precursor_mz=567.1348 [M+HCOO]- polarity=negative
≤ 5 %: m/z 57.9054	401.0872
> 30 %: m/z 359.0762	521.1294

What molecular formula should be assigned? C24H26O13. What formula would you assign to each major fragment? 521.1294 C24H25O13-, 359.0762 C18H15O8-. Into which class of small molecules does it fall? Isoflavonoids. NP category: Shikimates and Phenylpropanoids; Isoflavonoids; Isoflavones. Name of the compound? Iridin. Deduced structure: COc1cc(-c2coc3cc(OC4OC(CO)C(O)C(O)C4O)c(OC)c(O)c3c2=O)cc(O)c1OC. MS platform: Orbitrap ID-X. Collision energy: NCE 15.
